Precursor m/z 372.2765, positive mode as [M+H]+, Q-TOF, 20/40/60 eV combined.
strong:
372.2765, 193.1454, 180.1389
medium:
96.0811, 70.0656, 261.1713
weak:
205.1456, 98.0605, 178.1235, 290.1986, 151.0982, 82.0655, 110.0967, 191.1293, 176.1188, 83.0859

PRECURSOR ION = C21H34N5O+
FORMULA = C21H33N5O
SMILES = O=C(C1CCN(C2CCCCC2)C1)N1CCC(c2nncn2C2CC2)CC1
